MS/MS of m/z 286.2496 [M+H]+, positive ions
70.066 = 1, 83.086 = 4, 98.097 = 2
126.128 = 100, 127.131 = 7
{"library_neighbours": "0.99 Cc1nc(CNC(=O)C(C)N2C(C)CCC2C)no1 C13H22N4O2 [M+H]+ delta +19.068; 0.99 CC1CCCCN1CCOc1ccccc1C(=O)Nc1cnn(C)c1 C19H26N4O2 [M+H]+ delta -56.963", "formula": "C15H31N3O2", "fragments": "126.128 C8H16N+; 83.086 C6H11+", "rdbe": "2", "smiles": "CC1CCC(C)N1C(C)C(=O)NCC(C)(O)CN(C)C", "name": "N-[3-(dimethylamino)-2-hydroxy-2-methylpropyl]-2-(2,5-dimethylpyrrolidin-1-yl)propanamide", "instrument": "Bruker timsTOF Pro 2", "collision_energy": "40 eV", "ccs": "170.1"}
